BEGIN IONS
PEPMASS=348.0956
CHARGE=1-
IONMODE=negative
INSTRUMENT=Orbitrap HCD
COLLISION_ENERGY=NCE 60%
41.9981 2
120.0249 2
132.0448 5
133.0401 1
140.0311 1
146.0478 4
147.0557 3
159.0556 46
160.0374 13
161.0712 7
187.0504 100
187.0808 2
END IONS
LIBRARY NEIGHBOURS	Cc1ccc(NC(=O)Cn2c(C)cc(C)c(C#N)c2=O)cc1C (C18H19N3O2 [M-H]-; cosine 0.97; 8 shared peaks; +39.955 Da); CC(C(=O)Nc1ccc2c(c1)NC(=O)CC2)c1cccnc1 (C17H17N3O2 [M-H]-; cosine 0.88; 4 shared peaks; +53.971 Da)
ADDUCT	[M-H]-
NEUTRAL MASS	349.1038
FORMULA	C17H14F3N3O2
FRAGMENTS	187.0504 C10H7N2O2-, 160.0374 C7H5F3N-, 159.0556 C9H7N2O-
GROUPS	amide, nitrile, benzene ring, pyridine, trifluoromethyl
SMILES	Cc1cc(C)n(CC(=O)Nc2ccccc2C(F)(F)F)c(=O)c1C#N
